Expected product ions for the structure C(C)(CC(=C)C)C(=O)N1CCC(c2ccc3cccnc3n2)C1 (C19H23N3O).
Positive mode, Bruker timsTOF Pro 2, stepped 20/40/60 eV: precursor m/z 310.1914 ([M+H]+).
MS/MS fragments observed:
Product m/z: 83.086 129.045 157.076 168.069 169.076 171.092 183.092 200.119 201.117 292.180 310.192
height: 10 2 3 3 15 88 3 23 5 5 100
